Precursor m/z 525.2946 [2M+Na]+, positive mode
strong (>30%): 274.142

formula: C14H21NO3
rdbe: 5
instrument: Bruker timsTOF Pro 2
collision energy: 20 eV
ccs: 224.7
